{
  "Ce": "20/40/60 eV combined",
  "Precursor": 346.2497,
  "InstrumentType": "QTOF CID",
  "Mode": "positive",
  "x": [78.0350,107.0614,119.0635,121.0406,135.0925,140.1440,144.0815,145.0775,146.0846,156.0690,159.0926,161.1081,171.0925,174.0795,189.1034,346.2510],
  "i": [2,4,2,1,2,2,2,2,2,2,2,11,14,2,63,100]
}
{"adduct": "[M+H]+", "neutral_mass": "345.2416", "precursor_ion": "C20H32N3O2+", "fragments": "189.1034 C11H13N2O+, 171.0925 C11H11N2+, 161.1081 C10H13N2+", "formula": "C20H31N3O2", "rdbe": "7", "groups": "amide, alcohol, aniline nitrogen, pyridine, piperidine, pyrrolidine", "name": "4-tert-butyl-1-[(3S,4S)-4-methyl-1-(pyridin-2-yl)pyrrolidine-3-carbonyl]piperidin-3-ol", "smiles": "CC1CN(c2ccccn2)CC1C(=O)N1CCC(C(C)(C)C)C(O)C1"}
